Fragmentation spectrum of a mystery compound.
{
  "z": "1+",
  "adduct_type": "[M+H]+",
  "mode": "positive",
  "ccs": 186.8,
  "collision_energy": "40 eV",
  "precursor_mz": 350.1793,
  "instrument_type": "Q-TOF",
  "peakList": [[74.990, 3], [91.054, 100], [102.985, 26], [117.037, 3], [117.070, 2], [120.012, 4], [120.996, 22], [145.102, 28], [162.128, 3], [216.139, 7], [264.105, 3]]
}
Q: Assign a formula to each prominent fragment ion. 216.139 C14H18NO+; 145.102 C11H13+; 120.996 C3H5O3S+; 102.985 C3H3O2S+; 91.054 C7H7+
Formula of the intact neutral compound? C19H27NO3S
What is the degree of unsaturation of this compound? 7
Tentative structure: C1CCCC1S(=O)(=O)CCC(=O)NCC1(c2ccccc2)CCC1
